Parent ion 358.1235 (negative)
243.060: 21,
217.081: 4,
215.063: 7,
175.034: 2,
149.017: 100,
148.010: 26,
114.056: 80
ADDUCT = [M-H]-
FORMULA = C18H21N3O3S
PRECURSOR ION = C18H20N3O3S-
RDBE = 10
SMILES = C1CN(c2nc3ccccc3s2)CCC1C(=O)N1CCCC1C(=O)O
INSTRUMENT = Bruker timsTOF Pro 2
COLLISION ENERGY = 40 eV
CCS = 201.6
